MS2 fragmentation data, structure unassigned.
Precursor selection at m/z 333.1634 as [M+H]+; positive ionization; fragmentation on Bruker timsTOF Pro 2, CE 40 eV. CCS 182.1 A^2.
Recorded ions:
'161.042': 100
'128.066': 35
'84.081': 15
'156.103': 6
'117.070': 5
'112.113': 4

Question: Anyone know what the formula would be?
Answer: C18H24N2O2S
Question: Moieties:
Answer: urea; benzene ring; piperidine; thiophene
Question: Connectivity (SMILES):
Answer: CCOC1CCN(C(=O)NC(C)c2csc3ccccc23)CC1
Question: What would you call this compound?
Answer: N-[1-(1-benzothiophen-3-yl)ethyl]-4-ethoxypiperidine-1-carboxamide
